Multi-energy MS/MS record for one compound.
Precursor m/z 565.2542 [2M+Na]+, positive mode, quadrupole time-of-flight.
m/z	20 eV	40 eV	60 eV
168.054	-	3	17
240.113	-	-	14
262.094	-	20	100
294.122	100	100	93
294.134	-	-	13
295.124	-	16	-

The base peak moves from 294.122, C15H17N3NaO2+, at the lowest energy to 262.094, C14H13N3NaO+, at the highest.
fragments	294.122 C15H17N3NaO2+; 262.094 C14H13N3NaO+; 240.113 C14H14N3O+; 168.054 C8H7N3Na+
formula	C15H17N3O2
smiles	COC1(CC(=O)Nc2nccc3ncccc23)CCC1
